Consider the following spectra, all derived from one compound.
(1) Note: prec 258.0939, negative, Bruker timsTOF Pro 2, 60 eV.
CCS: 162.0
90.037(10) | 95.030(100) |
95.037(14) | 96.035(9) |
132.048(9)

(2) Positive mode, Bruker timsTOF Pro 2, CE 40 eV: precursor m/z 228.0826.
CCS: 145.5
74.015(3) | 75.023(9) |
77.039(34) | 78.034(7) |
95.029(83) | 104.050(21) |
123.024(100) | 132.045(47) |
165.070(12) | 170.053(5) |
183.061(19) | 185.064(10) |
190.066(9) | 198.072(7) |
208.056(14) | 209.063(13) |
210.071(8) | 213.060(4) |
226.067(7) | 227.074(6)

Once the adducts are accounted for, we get 259.1012 from 258.0939 as [M-H]-, 259.1015 from 228.0826 as [M+H-CH3OH]+.
Question: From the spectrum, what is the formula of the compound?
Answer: C15H14FNO2
Question: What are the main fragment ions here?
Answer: from the [M-H]- precursor, 95.030 C6H4F-
Question: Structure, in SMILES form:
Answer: COCc1cccc(NC(=O)c2ccc(F)cc2)c1
